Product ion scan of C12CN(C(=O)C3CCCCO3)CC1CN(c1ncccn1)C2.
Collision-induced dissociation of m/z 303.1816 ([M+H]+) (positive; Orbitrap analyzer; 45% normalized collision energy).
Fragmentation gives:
peak_mz	height	label
43.0176	7	C2H3O+
44.0492	4	C2H6N+
57.0695	13	C4H9+
58.0648	3	C3H8N+
67.0538	17	C5H7+
85.0643	100	C5H9O+
122.0709	5	C6H8N3+
130.1224	6	C7H16NO+
140.1067	4	C8H14NO+
191.1290	58	C10H15N4+
303.1823	4	C16H23N4O2+
